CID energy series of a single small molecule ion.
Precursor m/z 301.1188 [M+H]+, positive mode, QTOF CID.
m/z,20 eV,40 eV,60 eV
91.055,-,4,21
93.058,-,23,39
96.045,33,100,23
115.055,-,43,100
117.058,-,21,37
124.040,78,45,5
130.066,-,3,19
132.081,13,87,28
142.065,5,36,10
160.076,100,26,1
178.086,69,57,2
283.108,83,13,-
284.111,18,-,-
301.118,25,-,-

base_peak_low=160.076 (C10H10NO+); base_peak_high=115.055 (C9H7+)
FRAGMENTS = 283.108 C16H15N2O3+; 178.086 C10H12NO2+; 160.076 C10H10NO+; 142.065 C10H8N+; 132.081 C9H10N+; 130.066 C9H8N+; 124.040 C6H6NO2+; 117.058 C8H7N+
FORMULA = C16H16N2O4
NAME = rac-(1R,2R)-2-{4-[2-(5-methyl-1,2-oxazol-3-yl)acetamido]phenyl}cyclopropane-1-carboxylic acid
SMILES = Cc1cc(CC(=O)Nc2ccc(C3CC3C(=O)O)cc2)no1
